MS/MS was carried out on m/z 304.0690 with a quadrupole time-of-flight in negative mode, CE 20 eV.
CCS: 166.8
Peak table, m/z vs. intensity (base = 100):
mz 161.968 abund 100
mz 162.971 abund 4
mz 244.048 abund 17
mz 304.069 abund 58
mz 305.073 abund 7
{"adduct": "[M-H]-", "formula": "C12H19NO4S2", "fragments": "244.048 C10H14NO2S2-; 161.968 C4H4NO2S2-", "rdbe": "4", "smiles": "O=S(=O)(NC(CC(=O)O)CC(C)(C)C)c1ccsc1"}
